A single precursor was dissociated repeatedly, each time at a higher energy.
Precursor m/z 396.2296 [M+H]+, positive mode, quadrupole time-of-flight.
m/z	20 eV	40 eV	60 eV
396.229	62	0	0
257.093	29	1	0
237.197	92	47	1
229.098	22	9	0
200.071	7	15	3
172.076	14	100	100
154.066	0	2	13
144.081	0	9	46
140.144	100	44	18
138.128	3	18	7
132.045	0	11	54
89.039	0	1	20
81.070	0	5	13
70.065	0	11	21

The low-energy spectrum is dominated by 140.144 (C9H18N+), the high-energy spectrum by 172.076 (C11H10NO+).
Identify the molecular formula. C23H29N3O3. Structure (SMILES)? CC1CCN(C(=O)CNC(=O)C2c3ccccc3C(=O)N2C2CC2)CC12CCC2.
